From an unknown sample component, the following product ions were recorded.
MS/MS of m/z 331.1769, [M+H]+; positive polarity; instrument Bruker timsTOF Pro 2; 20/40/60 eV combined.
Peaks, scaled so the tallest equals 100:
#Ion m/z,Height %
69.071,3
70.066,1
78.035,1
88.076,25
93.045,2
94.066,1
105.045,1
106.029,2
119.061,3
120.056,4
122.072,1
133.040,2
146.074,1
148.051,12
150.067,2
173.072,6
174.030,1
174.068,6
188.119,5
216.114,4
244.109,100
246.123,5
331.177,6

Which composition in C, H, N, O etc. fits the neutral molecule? C17H22N4O3
Structure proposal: [nH]1cc(CN2CCOCC2)cc(-c2noc(C(C)C3CC3)n2)c1=O
